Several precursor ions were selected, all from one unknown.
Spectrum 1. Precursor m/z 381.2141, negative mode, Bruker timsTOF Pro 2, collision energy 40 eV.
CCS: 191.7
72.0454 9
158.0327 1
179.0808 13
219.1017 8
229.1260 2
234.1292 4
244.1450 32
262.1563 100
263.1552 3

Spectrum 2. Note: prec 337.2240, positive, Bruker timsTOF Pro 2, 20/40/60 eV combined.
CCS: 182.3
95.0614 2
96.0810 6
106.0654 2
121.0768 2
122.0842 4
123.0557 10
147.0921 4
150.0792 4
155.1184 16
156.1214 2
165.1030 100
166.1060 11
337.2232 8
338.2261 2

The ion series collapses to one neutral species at 336.2159 from 381.2141 as [M+HCOO]-; 336.2167 from 337.2240 as [M+H]+.
formula: C17H28N4O3
fragments: from the [M+H]+ precursor, 165.1030 C9H13N2O+; 155.1184 C8H15N2O+; 123.0557 C6H7N2O+; 122.0842 C7H10N2+; 96.0810 C6H10N+
name: 2-[1-(3-tert-butyl-1-methyl-1H-pyrazole-4-carbonyl)-3-hydroxypiperidin-3-yl]-N-methylacetamide
smiles: CNC(=O)CC1(O)CCCN(C(=O)c2cn(C)nc2C(C)(C)C)C1
